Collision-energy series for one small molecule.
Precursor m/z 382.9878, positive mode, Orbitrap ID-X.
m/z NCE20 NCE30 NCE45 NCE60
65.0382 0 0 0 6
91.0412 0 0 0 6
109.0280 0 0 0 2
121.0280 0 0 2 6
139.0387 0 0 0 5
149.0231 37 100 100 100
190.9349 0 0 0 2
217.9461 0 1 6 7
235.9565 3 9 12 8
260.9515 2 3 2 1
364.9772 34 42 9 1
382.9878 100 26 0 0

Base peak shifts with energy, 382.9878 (C14H12IN2O3+) first, then 149.0231 (C8H5O3+) at the top of the ramp.
In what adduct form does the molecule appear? [M+H]+. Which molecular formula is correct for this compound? C14H11IN2O3. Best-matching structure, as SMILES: Cc1nc(NC(=O)c2ccc3c(c2)OCO3)ccc1I.
